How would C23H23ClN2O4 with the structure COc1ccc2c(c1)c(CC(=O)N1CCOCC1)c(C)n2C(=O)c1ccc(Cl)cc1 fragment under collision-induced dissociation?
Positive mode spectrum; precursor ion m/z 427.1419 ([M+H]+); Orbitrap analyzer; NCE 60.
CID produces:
+++, >30%:
138.994 [C7H4ClO+]
++, 5-30%:
129.010
+, <5%:
88.076 [C4H10NO+]
